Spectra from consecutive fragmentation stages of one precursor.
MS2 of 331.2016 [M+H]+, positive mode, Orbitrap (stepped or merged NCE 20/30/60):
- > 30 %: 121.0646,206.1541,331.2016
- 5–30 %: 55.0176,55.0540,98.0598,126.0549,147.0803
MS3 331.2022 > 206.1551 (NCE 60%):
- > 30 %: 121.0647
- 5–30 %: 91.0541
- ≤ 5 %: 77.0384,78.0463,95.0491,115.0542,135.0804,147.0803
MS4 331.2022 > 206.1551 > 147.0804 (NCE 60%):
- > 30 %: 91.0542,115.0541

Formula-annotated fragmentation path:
C19H27N2O3+ -(C6H7NO2)-> C13H20NO+ -(C3H9N)-> C10H11O+
Give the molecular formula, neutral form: C19H26N2O3. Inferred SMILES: COc1ccc(CC2CCCN(C(=O)C3CCNC(=O)C3)C2)cc1.
